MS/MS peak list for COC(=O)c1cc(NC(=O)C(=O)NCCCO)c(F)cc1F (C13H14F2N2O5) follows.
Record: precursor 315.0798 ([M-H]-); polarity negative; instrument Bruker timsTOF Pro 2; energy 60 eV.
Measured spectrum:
strong (>30%): 87.0124 107.0183 127.0243 [C6H3F2N-] 135.0127 [C7H2FNO-] 150.0238
medium (5-30%): 113.9989 151.0070
weak (<5%): 108.0269
CCS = 174.4
